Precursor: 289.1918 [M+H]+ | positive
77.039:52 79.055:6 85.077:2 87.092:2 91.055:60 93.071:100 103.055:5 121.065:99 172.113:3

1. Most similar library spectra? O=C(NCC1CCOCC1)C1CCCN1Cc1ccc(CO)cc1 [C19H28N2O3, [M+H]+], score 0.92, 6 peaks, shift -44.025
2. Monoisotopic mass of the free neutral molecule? 288.1838
3. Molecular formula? C17H24N2O2
4. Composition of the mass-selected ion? C17H25N2O2+
5. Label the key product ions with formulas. 121.065 C8H9O+; 93.071 C7H9+; 91.055 C7H7+; 79.055 C6H7+; 77.039 C6H5+
6. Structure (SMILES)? O=C(NC1CCN(Cc2ccc(CO)cc2)C1)C1CCC1
7. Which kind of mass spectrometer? Bruker timsTOF Pro 2
8. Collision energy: 40 eV
9. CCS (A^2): 174.7
